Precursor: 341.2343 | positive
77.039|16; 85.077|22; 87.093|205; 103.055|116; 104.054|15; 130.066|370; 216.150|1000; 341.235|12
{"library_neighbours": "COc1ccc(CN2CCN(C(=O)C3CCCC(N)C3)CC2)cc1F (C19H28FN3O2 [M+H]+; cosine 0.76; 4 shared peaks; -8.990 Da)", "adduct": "[M+H]+", "neutral_mass": "340.2263", "candidate_formulas": "C20H28N4O (+2.1 ppm), C18H33N2O2P (-2.8 ppm), C12H32N6O3S (+4.0 ppm), C14H33ClN4O3 (+8.5 ppm); 20 CHNOPSFCl formulas within 10 ppm", "formula": "C20H28N4O", "smiles": "CC(c1cccc(C#N)c1)N1CCN(C(=O)NC2CCCCC2)CC1", "instrument": "Bruker timsTOF Pro 2", "collision_energy": "20/40/60 eV combined", "ccs": "188.1"}
